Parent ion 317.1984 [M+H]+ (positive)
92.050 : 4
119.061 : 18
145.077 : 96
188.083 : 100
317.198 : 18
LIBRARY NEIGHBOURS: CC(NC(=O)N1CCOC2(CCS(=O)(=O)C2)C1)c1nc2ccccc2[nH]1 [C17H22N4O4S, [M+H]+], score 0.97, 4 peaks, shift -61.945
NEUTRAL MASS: 316.1899
FORMULA: C17H24N4O2
FRAGMENTS: 188.083 C10H10N3O+; 145.077 C9H9N2+; 119.061 C7H7N2+; 92.050 C6H6N+
SMILES: Cc1ccc2nc(CNC(=O)N3CC(C)OC(C)(C)C3)cn2c1
INSTRUMENT: Bruker timsTOF Pro 2
COLLISION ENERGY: stepped 20/40/60 eV
CCS: 180.7
